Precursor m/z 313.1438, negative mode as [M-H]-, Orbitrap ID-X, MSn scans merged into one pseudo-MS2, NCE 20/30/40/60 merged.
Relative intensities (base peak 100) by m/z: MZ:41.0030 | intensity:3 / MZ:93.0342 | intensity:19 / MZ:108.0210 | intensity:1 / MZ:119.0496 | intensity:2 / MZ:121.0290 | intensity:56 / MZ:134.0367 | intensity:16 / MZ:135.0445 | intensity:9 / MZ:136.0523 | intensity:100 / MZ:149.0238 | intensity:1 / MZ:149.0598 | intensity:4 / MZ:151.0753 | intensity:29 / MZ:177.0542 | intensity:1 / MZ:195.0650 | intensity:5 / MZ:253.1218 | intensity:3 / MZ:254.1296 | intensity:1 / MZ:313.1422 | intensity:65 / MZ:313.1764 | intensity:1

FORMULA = C19H22O4
SMILES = COc1ccc(CCC(=O)O)cc1OCCCc1ccccc1
NAME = 3-(4-Methoxy-3-(3-phenylpropoxy)phenyl)propanoic acid
